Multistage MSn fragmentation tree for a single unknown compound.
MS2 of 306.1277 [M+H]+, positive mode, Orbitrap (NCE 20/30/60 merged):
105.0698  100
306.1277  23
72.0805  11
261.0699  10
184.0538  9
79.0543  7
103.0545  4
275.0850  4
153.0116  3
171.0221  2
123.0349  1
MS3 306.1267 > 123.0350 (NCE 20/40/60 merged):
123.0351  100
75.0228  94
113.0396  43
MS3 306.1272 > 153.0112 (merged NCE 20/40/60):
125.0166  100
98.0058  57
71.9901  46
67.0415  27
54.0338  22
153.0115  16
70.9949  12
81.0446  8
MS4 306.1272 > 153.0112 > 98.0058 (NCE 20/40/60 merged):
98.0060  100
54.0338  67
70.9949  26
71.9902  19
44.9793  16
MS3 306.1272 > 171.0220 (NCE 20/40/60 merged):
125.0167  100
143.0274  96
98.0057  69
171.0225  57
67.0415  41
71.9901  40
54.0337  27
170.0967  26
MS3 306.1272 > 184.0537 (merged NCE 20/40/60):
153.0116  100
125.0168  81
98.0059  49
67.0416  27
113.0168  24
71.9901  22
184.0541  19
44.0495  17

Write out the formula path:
C15H20N3O2S+ -(C9H15NO)-> C6H5N2OS+ -(C2HNO)-> C4H4NS+
C15H20N3O2S+ -(C9H13N)-> C6H7N2O2S+
C15H20N3O2S+ -(C8H10O)-> C7H10N3OS+
{"formula": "C15H19N3O2S", "smiles": "CNC(=O)Cn1c(CO)cnc1SCc1ccccc1C"}
